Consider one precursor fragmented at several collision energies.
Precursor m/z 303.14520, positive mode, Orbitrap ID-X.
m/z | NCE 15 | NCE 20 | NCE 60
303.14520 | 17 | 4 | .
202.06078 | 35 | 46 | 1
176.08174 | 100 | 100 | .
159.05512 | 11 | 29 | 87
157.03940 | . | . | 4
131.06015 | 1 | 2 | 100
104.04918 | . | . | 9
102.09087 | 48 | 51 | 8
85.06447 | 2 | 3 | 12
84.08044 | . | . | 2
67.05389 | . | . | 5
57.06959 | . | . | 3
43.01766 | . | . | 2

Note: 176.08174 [C9H10N3O+] is the top peak at low CE, replaced by 131.06015 [C8H7N2+] once the energy is high.
{"adduct": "[M+H]+", "fragments": "202.06078 C10H8N3O2+, 176.08174 C9H10N3O+, 159.05512 C9H7N2O+, 131.06015 C8H7N2+, 102.09087 C5H12NO+, 85.06447 C5H9O+", "formula": "C15H18N4O3", "smiles": "O=C(NCc1nccnc1-c1ccoc1)NCC1CCCO1"}
